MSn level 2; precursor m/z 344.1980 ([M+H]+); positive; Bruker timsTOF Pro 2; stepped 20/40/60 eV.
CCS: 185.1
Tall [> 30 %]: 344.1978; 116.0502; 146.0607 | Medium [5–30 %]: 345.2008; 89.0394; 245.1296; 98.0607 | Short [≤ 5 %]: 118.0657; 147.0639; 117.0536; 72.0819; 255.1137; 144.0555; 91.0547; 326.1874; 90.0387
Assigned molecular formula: C19H25N3O3. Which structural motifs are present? amide, alcohol, methoxy, tertiary amine, nitrile, benzene ring, piperidine. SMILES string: COc1ccc(C#N)cc1CN1CCCC(O)(C(=O)N2CCCC2)C1. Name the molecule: 3-{[3-hydroxy-3-(pyrrolidine-1-carbonyl)piperidin-1-yl]methyl}-4-methoxybenzonitrile.
